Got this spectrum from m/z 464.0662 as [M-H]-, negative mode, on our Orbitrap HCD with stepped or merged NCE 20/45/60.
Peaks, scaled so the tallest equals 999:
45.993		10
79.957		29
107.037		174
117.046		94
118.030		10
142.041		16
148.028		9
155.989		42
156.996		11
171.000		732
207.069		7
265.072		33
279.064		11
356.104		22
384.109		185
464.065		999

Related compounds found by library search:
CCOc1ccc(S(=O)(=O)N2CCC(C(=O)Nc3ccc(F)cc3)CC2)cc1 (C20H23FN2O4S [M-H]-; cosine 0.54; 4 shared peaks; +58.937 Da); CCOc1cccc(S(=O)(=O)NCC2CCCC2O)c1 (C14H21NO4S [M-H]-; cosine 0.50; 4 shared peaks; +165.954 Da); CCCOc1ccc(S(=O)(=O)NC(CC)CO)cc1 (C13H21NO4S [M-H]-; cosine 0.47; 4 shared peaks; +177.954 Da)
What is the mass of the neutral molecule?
465.0743
Elemental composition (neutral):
C21H15N5O6S
What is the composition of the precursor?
C21H14N5O6S-
Characteristic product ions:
79.957 = SO3 radical anion
Which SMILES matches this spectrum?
c1cccc(-n2[nH]c(-c3ccc([N+](=O)[O-])cc3)c(N=Nc3ccc(S(=O)(=O)O)cc3)c2=O)c1
What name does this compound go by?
PHPS1
